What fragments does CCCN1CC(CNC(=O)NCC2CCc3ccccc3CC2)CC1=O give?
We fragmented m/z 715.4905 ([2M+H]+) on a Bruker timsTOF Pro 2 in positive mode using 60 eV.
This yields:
98.0608 3 C5H8NO+
117.0705 3 C9H9+
140.1079 7 C8H14NO+
157.1342 100 C8H17N2O+
159.1179 5 C12H15+
183.1135 4 C9H15N2O2+
358.2488 2 C21H32N3O2+
